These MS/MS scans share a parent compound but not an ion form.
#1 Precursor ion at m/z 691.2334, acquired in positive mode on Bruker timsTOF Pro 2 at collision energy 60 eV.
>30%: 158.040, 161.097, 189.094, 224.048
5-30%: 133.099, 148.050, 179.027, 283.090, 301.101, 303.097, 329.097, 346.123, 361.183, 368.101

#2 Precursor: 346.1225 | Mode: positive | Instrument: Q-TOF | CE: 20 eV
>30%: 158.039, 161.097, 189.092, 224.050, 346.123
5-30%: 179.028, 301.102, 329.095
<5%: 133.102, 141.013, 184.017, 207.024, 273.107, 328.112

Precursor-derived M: 345.1131 from 691.2334 as [2M+H]+; 345.1152 from 346.1225 as [M+H]+.
Formula	C17H19N3O3S
Fragments	from the [2M+H]+ precursor, 301.101 C16H17N2O2S+; 283.090 C16H15N2OS+; 224.048 C9H10N3O2S+; 161.097 C11H13O+; 133.099 C10H13+
Smiles	CC1CC1c1ccc(C2CC2C(=O)Nc2nc(CC(N)=O)cs2)o1
Name	N-[4-(carbamoylmethyl)-1,3-thiazol-2-yl]-2-[5-(2-methylcyclopropyl)furan-2-yl]cyclopropane-1-carboxamide
